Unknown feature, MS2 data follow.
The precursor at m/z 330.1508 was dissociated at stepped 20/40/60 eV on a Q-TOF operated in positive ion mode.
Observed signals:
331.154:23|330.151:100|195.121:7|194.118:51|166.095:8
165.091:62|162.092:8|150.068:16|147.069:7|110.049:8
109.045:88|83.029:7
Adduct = [M+H]+
Precursor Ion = C19H21FNO3+
Fragments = 194.118 C11H16NO2+; 165.091 C10H13O2+; 150.068 C9H10O2+; 109.045 C7H6F+
Diagnostic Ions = 109.045 = fluorobenzyl
Formula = C19H20FNO3
Rdbe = 10
Smiles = COc1cc2c(cc1OC)CN(C(=O)Cc1ccc(F)cc1)CC2
